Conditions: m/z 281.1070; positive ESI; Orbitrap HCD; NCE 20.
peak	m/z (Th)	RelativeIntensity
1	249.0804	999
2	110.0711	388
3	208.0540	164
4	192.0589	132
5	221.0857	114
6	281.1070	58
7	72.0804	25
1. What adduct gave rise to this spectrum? [M+H]+
2. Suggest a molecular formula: C12H16N4O2S
3. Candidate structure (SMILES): COCc1nc(C)c(C(=O)N(C)c2cnn(C)c2)s1
